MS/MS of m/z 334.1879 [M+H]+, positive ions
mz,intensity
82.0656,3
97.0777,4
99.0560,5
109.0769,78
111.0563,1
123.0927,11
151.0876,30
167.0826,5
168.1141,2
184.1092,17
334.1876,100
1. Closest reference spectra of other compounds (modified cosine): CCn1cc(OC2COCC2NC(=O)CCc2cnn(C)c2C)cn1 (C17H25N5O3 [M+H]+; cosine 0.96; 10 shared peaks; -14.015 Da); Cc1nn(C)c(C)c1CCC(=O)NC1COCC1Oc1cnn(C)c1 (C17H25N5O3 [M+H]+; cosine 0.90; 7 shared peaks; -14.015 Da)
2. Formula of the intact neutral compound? C16H23N5O3
3. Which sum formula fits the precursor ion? C16H24N5O3+
4. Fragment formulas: 184.1092 C8H14N3O2+; 167.0826 C8H11N2O2+; 151.0876 C8H11N2O+; 123.0927 C7H11N2+; 109.0769 C6H9N2+
5. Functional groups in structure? amide; pyrazole
6. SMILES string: Cc1c(CCC(=O)NC2COCC2Oc2cnn(C)c2)cnn1C
7. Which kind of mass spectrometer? Bruker timsTOF Pro 2
8. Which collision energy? 20/40/60 eV combined
9. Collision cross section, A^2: 173.8
